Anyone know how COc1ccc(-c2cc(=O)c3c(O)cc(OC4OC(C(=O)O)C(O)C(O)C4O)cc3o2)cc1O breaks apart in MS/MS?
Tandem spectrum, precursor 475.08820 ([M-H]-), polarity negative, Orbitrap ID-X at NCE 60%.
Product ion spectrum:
284.03156 (999), 59.01331 (119), 85.02892 (109), 71.01334 (78), 99.00832 (47), 87.00818 (34), 299.05542 (32), 256.03812 (30), 75.00824 (30), 57.03406 (29), 113.02421 (26), 283.99496 (21), 95.01366 (20)
